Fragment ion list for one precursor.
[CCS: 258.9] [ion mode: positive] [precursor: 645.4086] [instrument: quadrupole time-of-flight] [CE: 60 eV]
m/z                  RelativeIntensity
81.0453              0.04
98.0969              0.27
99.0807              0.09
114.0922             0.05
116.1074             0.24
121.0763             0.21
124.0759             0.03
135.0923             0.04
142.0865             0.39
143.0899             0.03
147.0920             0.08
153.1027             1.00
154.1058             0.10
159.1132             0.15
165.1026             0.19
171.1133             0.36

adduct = [2M+H]+
formula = C16H26N4O3
groups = alcohol; urea; piperidine; pyrazole
smiles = [nH]1cc(C2OCCCC2CNC(=O)N2CCCC(O)C2C)cn1
